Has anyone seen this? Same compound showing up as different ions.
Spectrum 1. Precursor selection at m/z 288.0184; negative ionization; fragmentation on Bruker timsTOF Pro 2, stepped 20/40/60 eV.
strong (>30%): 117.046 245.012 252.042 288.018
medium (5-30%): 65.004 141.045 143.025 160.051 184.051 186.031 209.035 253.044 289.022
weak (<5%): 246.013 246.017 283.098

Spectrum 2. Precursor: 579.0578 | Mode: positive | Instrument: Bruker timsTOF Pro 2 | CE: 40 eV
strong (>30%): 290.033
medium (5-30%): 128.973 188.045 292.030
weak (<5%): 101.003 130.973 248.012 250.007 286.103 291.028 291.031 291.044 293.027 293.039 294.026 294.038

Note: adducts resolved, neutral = 289.0257 from 288.0184 as [M-H]-; 289.0253 from 579.0578 as [2M+H]+.
- Assigned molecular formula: C13H8ClN3O3
- Fragment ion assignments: from the [M-H]- precursor, 252.042 C13H6N3O3-, 186.031 C9H4N3O2-, 143.025 C8H3N2O-, 117.046 C7H5N2-, 65.004 C4HO-
- Which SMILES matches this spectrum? O=C(Nc1cccc(-c2nnco2)c1)c1ccc(Cl)o1
